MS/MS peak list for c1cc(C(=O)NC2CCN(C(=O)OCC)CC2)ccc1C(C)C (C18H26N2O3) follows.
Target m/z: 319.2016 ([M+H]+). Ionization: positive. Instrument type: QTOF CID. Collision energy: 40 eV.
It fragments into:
above 30% of base peak: m/z 147.0813 [C10H11O+]
5-30%: m/z 91.0552 [C7H7+]; 119.0865 [C9H11+]
below 5%: m/z 117.0707 [C9H9+]; 132.0584 [C9H8O+]
